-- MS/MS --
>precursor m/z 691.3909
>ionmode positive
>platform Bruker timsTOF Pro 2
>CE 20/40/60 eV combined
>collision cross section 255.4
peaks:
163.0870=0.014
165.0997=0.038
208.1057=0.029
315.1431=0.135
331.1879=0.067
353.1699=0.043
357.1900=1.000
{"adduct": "[2M+Na]+", "formula": "C17H26N4O3", "groups": "amide; urea; pyridine", "smiles": "CC(=O)N1CCCN(C(=O)NCc2cccnc2OC(C)C)CC1", "name": "4-acetyl-N-{[2-(propan-2-yloxy)pyridin-3-yl]methyl}-1,4-diazepane-1-carboxamide"}
